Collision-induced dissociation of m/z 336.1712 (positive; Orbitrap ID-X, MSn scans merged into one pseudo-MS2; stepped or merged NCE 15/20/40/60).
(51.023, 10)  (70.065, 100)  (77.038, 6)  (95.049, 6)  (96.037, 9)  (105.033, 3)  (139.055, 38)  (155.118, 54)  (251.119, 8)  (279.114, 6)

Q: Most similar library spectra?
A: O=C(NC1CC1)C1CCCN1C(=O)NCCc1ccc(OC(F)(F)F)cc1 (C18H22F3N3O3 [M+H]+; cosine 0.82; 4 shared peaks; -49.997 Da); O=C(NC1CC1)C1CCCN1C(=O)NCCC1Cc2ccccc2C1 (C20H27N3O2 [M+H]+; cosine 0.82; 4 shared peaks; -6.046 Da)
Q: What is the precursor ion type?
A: [M+H]+
Q: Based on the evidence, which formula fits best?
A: C17H22FN3O3
Q: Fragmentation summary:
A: 251.119 C13H16FN2O2+, 155.118 C8H15N2O+, 139.055 C8H8FO+, 96.037 C6H5F+, 95.049 C6H7O+, 77.038 C6H5+, 70.065 C4H8N+, 51.023 C4H3+
Q: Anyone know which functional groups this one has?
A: amide; methoxy; urea; benzene ring; pyrrolidine; aryl fluoride
Q: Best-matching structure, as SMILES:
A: COc1ccc(CNC(=O)N2CCCC2C(=O)NC2CC2)cc1F
